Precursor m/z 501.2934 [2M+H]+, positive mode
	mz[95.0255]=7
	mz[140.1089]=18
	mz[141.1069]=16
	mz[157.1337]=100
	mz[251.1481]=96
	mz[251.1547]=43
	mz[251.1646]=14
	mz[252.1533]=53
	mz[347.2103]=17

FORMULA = C12H18N4O2
SMILES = O=C(C)N1CCC(CNC(=O)c2cn[nH]c2)CC1
NAME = N-[(1-acetylpiperidin-4-yl)methyl]-1H-pyrazole-4-carboxamide
INSTRUMENT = Bruker timsTOF Pro 2
COLLISION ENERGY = stepped 20/40/60 eV
CCS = 220.1
